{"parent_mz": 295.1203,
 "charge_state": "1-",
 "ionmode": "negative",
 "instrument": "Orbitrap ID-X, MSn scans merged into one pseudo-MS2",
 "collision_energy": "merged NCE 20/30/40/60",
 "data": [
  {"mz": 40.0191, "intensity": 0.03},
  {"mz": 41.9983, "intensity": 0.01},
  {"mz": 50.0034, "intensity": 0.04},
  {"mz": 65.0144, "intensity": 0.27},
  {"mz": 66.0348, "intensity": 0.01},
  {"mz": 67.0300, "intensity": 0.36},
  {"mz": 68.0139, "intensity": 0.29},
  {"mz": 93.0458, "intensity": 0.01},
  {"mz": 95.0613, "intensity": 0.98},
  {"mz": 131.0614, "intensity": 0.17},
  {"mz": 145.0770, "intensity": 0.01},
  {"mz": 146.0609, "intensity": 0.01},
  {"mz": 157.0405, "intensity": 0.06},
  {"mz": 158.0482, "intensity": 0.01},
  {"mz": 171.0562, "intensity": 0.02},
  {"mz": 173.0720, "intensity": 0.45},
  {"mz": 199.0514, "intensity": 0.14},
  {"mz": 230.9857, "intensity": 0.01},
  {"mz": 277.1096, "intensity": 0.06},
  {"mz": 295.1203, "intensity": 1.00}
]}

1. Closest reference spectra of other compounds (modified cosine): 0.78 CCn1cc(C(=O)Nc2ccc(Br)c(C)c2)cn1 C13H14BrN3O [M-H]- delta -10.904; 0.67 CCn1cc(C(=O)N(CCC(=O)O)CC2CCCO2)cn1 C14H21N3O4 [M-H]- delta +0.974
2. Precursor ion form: [M-H]-
3. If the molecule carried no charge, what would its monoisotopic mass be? 296.1273
4. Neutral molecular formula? C16H16N4O2
5. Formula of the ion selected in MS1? C16H15N4O2-
6. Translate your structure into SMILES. c1(C)ccc(-c2ncco2)cc1NC(=O)c1cnn(CC)c1
